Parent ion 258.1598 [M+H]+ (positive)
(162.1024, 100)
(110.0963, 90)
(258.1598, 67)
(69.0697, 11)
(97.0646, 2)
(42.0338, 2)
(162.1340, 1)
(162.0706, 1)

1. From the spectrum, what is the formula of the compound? C15H19N3O
2. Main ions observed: 162.1024 C9H12N3+, 110.0963 C7H12N+, 69.0697 C5H9+
3. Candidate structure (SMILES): CN(C(=O)C1CCCC1)c1nc2ccccc2n1C
4. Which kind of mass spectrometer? Orbitrap ID-X
5. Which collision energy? NCE 20%
